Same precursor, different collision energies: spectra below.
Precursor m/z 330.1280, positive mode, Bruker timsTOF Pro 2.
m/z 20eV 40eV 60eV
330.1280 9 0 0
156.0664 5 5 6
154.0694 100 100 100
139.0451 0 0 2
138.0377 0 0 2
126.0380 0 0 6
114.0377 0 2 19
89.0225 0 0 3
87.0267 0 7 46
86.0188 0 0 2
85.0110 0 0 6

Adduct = [M+H]+
Fragments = 154.0694 C8H12NS+; 114.0377 C5H8NS+
Formula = C17H19N3O2S
Smiles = Cc1nc(C(C)(C)NC(=O)Cc2noc3ccccc23)sc1C
